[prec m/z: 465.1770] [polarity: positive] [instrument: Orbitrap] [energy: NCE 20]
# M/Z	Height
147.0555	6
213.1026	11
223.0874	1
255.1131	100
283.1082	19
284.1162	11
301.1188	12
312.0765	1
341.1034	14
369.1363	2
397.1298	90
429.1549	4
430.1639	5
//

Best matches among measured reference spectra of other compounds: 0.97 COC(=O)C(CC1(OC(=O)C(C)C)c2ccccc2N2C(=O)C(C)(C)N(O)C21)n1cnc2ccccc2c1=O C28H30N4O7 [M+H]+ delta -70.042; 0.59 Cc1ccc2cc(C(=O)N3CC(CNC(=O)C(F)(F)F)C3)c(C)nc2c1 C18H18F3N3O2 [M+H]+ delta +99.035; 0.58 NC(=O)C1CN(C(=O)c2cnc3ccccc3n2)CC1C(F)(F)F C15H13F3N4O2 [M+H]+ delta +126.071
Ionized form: [M+H]+
State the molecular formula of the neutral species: C24H24N4O6
Proposed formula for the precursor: C24H25N4O6+
Label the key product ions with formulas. 430.1639 C24H22N4O4+; 397.1298 C23H17N4O3+; 341.1034 C20H13N4O2+; 301.1188 C16H17N2O4+; 283.1082 C16H15N2O3+; 255.1131 C15H15N2O2+; 213.1026 C13H13N2O+; 147.0555 C8H7N2O+
Number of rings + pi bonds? 15
Based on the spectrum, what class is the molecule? Carboxylic acids and derivatives / Amino acids, peptides, and analogues
Which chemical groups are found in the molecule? ester, lactam, alcohol, methoxy, benzene ring, pyrimidine
Compound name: Tryptoquivaline R
SMILES: c1(=O)c2ccccc2ncn1C(CC1(O)c2ccccc2N2C(=O)C(C)(C)N(O)C21)C(=O)OC
